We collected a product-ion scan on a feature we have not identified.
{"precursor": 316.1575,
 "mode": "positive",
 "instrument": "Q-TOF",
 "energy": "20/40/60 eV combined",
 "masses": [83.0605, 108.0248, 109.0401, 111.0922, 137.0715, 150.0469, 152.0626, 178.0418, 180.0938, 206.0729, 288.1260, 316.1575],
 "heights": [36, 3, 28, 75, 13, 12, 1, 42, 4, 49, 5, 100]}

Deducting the [M+H]+ adduct from the precursor gives 316.1575 - 1.0073 = 315.1502 Da.
The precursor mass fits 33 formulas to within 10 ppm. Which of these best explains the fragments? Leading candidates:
C18H22ClN3 0.0 ppm, 81%
C8H20ClF2N9 +1.3 ppm, 94%
C16H18FN5O +2.2 ppm, 100%
C11H18F5N5 +6.3 ppm, 77%
Note: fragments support C16H18FN5O best. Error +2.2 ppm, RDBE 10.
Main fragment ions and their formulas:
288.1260 C14H15FN5O+, loss of ethylene (C2H4)
206.0729 C10H9FN3O+, loss of C6H10N2
180.0938 C9H11FN3+, loss of C7H8N2O
178.0418 C8H5FN3O+, loss of C8H14N2
150.0469 C7H5FN3+, loss of C9H14N2O
137.0715 C7H9N2O+, loss of C9H10FN3
111.0922 C6H11N2+, loss of C10H8FN3O
109.0401 C5H5N2O+, loss of C11H14FN3
83.0605 C4H7N2+, loss of C12H12FN3O
Which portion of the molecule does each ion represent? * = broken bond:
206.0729 *C(=O)Nc1nc2ccc(F)cc2n1CC
180.0938 *Nc1nc2ccc(F)cc2n1CC
178.0418 *C(=O)Nc1nc2ccc(F)cc2n1*
150.0469 *Nc1nc2ccc(F)cc2n1*
So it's CCn1nc(C)cc1C(=O)Nc1nc2ccc(F)cc2n1CC, which fits C16H18FN5O.
